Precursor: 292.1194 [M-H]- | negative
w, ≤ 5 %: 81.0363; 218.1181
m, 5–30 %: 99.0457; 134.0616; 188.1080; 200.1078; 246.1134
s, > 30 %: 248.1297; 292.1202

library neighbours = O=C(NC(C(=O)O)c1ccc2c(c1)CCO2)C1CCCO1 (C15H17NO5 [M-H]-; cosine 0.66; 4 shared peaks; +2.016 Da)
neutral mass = 293.1263
candidate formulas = C11H15F4N5 (+1.1 ppm), C15H19NO5 (+1.2 ppm), C12H20FNO6 (-2.7 ppm), C14H20N3O2P (-9.0 ppm), C13H18F3NO3 (+9.5 ppm); 22 CHNOPSFCl formulas within 10 ppm
formula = C15H19NO5
precursor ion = C15H18NO5-
fragments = 248.1297 C14H18NO3-; 246.1134 C14H16NO3-; 200.1078 C13H14NO-; 188.1080 C12H14NO-; 134.0616 C8H8NO-; 99.0457 C5H7O2-
smiles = C1COCC1(CO)CNC(=O)c1cccc(C(=O)O)c1C
instrument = Bruker timsTOF Pro 2
collision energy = 20 eV
ccs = 175.4
